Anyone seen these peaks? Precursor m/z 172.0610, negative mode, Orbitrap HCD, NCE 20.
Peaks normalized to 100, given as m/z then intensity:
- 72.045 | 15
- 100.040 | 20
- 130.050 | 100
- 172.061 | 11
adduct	[M-H]-
formula	C7H11NO4
fragments	130.050 C5H8NO3-, 100.040 C4H6NO2-, 72.045 C3H6NO-
neutral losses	C2H2O (ketene) to 130.050
groups	carboxylic acid; amide; alcohol; pyrrolidine
smiles	CC(=O)N1CC(O)CC1C(=O)O
